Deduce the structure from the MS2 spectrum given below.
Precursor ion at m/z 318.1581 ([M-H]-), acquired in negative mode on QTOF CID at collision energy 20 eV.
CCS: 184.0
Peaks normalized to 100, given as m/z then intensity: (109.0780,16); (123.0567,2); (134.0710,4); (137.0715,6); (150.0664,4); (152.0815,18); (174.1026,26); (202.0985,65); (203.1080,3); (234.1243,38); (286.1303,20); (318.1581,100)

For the [M-H]- case the neutral comes to 318.1581 + 1.0073 = 319.1654 Da.
21 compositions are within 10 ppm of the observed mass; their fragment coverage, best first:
C15H21N5O3 +2.9 ppm, 100%
C9H22N9O2P +6.2 ppm, 100%
C13H18FN9 -4.8 ppm, 90%
C10H19F2N9O -8.4 ppm, 90%
Coverage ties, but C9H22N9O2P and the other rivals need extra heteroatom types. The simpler C15H21N5O3 is right (+2.9 ppm; RDBE 8).
So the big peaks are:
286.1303 C14H16N5O2-, loss of methanol (CH4O)
234.1243 C12H16N3O2-, loss of C3H4N2O
202.0985 C11H12N3O-, loss of C4H8N2O2
174.1026 C10H12N3-, loss of C5H8N2O3
152.0815 C7H10N3O-, loss of C8H10N2O2
150.0664 C7H8N3O-, loss of C8H12N2O2
137.0715 C7H9N2O-, loss of C8H11N3O2
134.0710 C7H8N3-, loss of C8H12N2O3
109.0780 C6H9N2-, loss of C9H11N3O3
So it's COC1CC(c2nc(C)no2)N(C(=O)c2cc(C(C)C)[nH]n2)C1, which fits C15H21N5O3.
